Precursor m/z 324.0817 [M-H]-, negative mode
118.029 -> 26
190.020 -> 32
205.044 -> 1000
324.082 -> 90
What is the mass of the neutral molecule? 325.0885
Possible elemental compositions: C13H18ClF2NO4 (-0.8 ppm), C17H15N3O2S (+1.5 ppm), C9H16F5N3O2S (+2.0 ppm), C16H20ClNO2S (-4.2 ppm), C14H13F2N3O4 (+4.8 ppm); 34 CHNOPSFCl formulas within 5 ppm
What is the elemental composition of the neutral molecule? C17H15N3O2S
Which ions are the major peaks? 205.044 C10H9N2OS-
In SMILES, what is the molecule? COc1ccc(-c2csc(NC(=O)Nc3ccccc3)n2)cc1
MS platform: Orbitrap ID-X
Which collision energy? merged NCE 15/20/60
